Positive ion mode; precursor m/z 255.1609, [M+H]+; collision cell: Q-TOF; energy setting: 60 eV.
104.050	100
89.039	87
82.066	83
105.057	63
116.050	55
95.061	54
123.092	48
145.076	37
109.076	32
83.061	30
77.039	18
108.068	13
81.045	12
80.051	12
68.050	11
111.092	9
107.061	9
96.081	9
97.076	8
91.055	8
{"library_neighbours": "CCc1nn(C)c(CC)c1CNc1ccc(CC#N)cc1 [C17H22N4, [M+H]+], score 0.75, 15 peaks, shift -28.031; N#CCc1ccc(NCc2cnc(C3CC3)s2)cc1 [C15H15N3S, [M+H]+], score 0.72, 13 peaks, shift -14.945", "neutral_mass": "254.1531", "formula": "C15H18N4", "fragments": "105.057 C7H7N+, 104.050 C7H6N+, 89.039 C7H5+", "diagnostic_ions": "77.039 = phenyl", "smiles": "CCc1nn(C)cc1CNc1ccc(CC#N)cc1"}
